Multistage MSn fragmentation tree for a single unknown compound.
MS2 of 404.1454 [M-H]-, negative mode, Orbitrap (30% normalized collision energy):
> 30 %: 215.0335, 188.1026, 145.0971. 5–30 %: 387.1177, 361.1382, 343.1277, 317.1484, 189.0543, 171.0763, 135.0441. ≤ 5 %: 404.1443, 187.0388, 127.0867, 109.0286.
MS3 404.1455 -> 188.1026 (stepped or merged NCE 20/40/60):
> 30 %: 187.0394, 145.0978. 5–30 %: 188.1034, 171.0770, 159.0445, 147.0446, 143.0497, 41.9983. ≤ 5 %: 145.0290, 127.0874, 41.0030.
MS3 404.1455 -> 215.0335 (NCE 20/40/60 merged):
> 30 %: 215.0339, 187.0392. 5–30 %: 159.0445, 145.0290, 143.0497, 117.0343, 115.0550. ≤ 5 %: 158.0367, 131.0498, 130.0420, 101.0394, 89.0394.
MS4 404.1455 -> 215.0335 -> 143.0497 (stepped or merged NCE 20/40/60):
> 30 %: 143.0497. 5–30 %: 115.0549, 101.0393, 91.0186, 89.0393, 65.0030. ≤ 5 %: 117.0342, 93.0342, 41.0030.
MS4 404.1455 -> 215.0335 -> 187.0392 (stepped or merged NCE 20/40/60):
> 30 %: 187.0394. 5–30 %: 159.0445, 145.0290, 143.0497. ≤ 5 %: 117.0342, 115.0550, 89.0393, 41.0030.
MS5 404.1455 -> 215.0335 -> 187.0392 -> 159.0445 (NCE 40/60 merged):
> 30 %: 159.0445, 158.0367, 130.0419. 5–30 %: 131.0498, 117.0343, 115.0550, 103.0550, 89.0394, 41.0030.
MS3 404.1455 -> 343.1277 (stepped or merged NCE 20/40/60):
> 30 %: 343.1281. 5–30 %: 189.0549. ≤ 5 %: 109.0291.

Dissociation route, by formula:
C19H22N3O7- -(C12H8O4)-> C7H14N3O3-
C19H22N3O7- -(CH3NO2)-> C18H19N2O5-
FORMULA: C19H23N3O7
CLASS: Organic acids and derivatives > Carboxylic acids and derivatives
SMILES: Cc1c(CC(=O)NC(CCCCNC(N)=O)C(=O)O)c(=O)oc2cc(O)ccc12
NAME: EiM07-28582
